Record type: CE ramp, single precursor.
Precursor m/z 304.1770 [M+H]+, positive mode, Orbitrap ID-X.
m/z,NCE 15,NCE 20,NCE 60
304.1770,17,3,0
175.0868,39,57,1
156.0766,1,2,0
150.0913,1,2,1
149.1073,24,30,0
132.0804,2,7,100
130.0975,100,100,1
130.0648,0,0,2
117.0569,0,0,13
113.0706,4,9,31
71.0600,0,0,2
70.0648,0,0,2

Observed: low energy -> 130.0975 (C5H12N3O+) base peak; high energy -> 132.0804 (C9H10N+) base peak.
1. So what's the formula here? C15H21N5O2
2. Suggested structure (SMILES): C1CCC(NC(=O)NCCN2CCNC2=O)c2ncccc21
